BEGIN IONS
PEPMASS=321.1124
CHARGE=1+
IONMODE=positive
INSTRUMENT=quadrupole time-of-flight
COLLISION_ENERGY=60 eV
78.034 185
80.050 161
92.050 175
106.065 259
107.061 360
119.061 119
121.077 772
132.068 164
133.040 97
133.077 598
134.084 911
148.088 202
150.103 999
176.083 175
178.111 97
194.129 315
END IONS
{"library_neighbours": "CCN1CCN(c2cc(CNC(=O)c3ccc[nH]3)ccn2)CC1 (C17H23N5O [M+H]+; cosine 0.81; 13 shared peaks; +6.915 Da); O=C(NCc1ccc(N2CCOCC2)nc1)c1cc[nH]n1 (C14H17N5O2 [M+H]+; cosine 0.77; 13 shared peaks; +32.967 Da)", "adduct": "[M+H]+", "formula": "C15H17ClN4O2", "precursor_ion": "C15H18ClN4O2+", "fragments": "194.129 C10H16N3O+; 150.103 C8H12N3+; 148.088 C8H10N3+; 134.084 C8H10N2+; 133.077 C8H9N2+; 121.077 C7H9N2+; 107.061 C6H7N2+; 78.034 C5H4N+", "rdbe": "9", "groups": "amide, pyridine, morpholine, aryl chloride", "smiles": "O=C(NCc1ccc(N2CCOCC2)nc1)c1cc(Cl)c[nH]1"}
